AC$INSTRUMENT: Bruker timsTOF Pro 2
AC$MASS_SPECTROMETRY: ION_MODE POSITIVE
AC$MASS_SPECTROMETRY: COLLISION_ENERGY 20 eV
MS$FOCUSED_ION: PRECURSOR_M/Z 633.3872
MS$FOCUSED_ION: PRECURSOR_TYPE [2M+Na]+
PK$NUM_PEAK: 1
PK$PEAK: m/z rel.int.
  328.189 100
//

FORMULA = C18H27NO3
